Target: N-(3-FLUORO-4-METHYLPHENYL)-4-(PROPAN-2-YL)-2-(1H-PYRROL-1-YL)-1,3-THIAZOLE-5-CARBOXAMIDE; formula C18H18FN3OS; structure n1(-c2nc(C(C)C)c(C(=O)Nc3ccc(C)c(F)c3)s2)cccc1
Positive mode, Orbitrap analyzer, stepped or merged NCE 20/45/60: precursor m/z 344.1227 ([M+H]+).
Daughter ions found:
strong (>30%): 219.0586 344.1218
medium (5-30%): 93.0443 99.0259 110.0055 177.0478 178.0557 191.0634 193.0792
weak (<5%): 65.0382 68.0491 91.0538 124.0211 152.0162
